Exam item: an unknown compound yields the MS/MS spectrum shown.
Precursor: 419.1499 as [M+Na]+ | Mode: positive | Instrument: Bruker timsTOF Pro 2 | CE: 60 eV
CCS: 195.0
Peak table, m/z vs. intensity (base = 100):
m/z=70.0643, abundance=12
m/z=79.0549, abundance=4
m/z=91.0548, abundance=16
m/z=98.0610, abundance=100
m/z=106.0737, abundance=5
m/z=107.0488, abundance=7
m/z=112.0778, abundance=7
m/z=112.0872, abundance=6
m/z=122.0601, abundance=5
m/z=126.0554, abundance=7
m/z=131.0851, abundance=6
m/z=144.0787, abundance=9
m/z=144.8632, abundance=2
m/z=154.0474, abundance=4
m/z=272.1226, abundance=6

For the [M+Na]+ case the neutral comes to 419.1499 - 22.9892 = 396.1607 Da.
Accurate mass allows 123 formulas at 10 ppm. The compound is C21H21FN4O3 (+2.3 ppm, 13 rings plus double bonds).
Peak-by-peak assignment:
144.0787 C8H11NNa+, loss of C13H10FN3O3
126.0554 C6H8NO2+, loss of C15H13FN3NaO
122.0601 C7H8NO+, loss of C14H13FN3NaO2
112.0872 C5H10N3+, loss of C16H11FNNaO3
98.0610 C5H8NO+, loss of C16H13FN3NaO2
91.0548 C7H7+, loss of C14H14FN4NaO3
70.0643 C4H8N+, loss of C17H13FN3NaO3
Bond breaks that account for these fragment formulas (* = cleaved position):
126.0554 *CCC(=O)N(C)CC(*)=O
122.0601 *C(=O)Nc1ccc(*)cc1
98.0610 *CCC(=O)N(C)C*
91.0548 *c1ccc(C)cc1
Candidate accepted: Cc1ccc(NC(=O)CN(C)C(=O)CCc2nc(-c3ccc(F)cc3)no2)cc1, C21H21FN4O3.
